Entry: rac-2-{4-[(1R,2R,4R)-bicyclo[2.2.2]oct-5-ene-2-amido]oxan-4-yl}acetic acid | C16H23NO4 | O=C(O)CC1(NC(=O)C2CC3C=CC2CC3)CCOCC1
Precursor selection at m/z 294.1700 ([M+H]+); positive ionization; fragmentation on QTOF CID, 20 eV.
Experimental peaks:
mz_array = [79.0550, 100.0760, 107.0859, 135.0809, 152.1075, 160.0976, 276.1601, 294.1707];
intensity_array = [0.114, 0.035, 0.649, 0.224, 0.434, 0.546, 0.170, 1.000];
assignment = ["C6H7+", "C5H10NO+", "C8H11+", "C9H11O+", "C9H14NO+", "C7H14NO3+", "C16H22NO3+", "C16H24NO4+"]
CCS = 165.6
